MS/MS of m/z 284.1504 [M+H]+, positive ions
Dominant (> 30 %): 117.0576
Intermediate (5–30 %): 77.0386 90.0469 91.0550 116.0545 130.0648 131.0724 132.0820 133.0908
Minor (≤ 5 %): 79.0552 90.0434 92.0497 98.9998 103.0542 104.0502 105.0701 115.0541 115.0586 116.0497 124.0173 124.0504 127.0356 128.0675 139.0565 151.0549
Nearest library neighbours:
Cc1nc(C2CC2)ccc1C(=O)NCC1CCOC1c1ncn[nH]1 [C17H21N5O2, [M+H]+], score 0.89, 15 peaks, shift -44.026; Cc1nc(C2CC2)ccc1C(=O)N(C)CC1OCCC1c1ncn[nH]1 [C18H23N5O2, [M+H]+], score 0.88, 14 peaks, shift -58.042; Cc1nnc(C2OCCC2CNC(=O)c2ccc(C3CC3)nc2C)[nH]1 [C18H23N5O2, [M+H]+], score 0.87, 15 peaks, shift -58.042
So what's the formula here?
C15H17N5O
Which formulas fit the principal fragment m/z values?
132.0820 C9H10N+, 131.0724 C9H9N+, 130.0648 C9H8N+, 117.0576 C8H7N+, 105.0701 C8H9+, 91.0550 C7H7+, 90.0469 C7H6+, 77.0386 C6H5+
SMILES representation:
CNC(=O)c1ccc(NCc2ccc3c(c2)CNC3)nn1
What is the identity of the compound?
6-{[(2,3-dihydro-1H-isoindol-5-yl)methyl]amino}-N-methylpyridazine-3-carboxamide
Which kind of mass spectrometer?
Bruker timsTOF Pro 2
Which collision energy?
60 eV
Collision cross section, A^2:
162.2
